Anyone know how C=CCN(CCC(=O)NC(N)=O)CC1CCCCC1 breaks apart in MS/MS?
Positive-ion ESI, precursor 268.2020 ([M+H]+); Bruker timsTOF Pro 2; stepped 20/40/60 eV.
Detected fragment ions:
tall (30-100%): 84.0809,166.1594,251.1760 | medium (5-30%): 97.1013,154.1592,225.1966,268.2024 | short (0-5%): 70.0653,72.0444,95.0857,115.0501,209.1286
